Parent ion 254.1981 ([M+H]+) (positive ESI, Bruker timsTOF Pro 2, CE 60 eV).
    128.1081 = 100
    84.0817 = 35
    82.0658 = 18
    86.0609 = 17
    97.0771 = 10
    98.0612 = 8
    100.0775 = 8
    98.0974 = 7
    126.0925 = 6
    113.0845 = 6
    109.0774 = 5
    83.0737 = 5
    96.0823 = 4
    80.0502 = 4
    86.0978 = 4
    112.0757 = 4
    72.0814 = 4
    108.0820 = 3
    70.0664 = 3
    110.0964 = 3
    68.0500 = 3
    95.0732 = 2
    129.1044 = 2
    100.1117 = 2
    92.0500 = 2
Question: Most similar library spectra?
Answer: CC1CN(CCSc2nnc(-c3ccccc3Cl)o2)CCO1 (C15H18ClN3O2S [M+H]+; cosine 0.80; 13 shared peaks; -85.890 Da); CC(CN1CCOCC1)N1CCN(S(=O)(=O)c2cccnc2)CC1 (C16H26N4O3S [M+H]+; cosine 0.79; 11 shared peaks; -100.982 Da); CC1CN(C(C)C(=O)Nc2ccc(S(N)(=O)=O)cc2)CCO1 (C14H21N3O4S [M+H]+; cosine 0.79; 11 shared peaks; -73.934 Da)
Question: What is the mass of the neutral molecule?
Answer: 253.1903
Question: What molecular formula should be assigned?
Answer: C12H23N5O
Question: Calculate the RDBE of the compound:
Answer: 4
Question: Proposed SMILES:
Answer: CC(CN1CCOCC1)N(C)Cc1cn(C)nn1
